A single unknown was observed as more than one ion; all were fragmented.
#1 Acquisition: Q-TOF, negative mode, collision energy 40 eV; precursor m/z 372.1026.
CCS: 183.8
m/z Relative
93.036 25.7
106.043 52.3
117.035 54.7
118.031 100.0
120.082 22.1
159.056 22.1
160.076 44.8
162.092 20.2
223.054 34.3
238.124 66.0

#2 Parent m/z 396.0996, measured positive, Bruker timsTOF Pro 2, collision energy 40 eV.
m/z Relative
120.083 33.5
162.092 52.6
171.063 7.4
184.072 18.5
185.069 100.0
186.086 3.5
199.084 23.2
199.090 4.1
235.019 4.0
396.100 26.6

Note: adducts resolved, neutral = 373.1099 from 372.1026 as [M-H]-; 373.1104 from 396.0996 as [M+Na]+.
1. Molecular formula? C18H19N3O4S
2. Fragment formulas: from the [M+Na]+ precursor, 199.090 C9H15N2OS+, 199.084 C10H12N2NaO+, 185.069 C9H10N2NaO+, 162.092 C10H12NO+
3. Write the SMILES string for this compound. CC(=O)Nc1cccc(C(C)NS(=O)(=O)Cc2noc3ccccc23)c1
